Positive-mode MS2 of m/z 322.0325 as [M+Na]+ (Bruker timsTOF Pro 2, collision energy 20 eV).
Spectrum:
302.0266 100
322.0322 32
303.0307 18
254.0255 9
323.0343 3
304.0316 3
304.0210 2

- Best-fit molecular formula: C13H11F2NO3S
- Present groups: amide; methoxy; benzene ring; thiophene
- Can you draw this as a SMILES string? COc1ccc(NC(=O)c2ccsc2)cc1OC(F)F
